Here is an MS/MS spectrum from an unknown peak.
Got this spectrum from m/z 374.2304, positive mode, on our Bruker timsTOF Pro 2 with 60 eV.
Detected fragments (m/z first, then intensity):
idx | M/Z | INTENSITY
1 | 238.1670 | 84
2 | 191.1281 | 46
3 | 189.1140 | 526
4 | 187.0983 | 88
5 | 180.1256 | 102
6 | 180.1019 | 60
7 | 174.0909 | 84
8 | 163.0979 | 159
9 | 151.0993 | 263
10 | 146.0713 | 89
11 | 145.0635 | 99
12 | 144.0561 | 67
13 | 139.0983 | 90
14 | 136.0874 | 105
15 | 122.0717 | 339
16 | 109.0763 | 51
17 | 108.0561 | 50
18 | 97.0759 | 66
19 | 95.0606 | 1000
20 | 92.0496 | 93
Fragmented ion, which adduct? [M+H]+
Neutral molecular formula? C18H27N7O2
Tentative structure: COC1CN(c2ccnc(N(C)C)n2)CC1NC(=O)CCc1cnn(C)c1
